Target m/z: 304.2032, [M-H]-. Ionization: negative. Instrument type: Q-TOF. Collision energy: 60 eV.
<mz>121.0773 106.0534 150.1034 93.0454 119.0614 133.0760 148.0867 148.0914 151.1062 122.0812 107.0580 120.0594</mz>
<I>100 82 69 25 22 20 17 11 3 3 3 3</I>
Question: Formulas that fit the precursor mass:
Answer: C17H27N3O2 (+0.5 ppm), C10H27N9S (-1.8 ppm), C10H24FN9O (+5.5 ppm), C15H26F3N3 (+8.5 ppm), C13H23N9 (+9.3 ppm); 9 CHNOPSFCl formulas within 10 ppm
Question: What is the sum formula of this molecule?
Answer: C17H27N3O2
Question: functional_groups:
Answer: amide; piperidine; imidazole
Question: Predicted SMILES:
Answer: CC(C)C1OCCCC1C(=O)N1CCC(c2ncc[nH]2)CC1
